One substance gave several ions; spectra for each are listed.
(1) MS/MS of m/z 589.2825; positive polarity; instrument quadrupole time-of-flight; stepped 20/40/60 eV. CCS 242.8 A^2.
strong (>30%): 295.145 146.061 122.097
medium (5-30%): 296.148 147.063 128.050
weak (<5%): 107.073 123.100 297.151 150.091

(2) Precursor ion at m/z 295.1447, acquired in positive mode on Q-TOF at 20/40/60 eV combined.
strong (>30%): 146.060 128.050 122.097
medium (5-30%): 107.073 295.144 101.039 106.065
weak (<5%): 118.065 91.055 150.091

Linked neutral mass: 294.1376 from 589.2825 as [2M+H]+, 294.1374 from 295.1447 as [M+H]+
Formula: C18H18N2O2
Fragments: from the [2M+H]+ precursor, 295.145 C18H19N2O2+; 146.061 C9H8NO+; 128.050 C9H6N+; 122.097 C8H12N+; 107.073 C7H9N+
Smiles: CN(C(=O)C1CC(=O)Nc2ccccc21)c1ccc(C)cc1
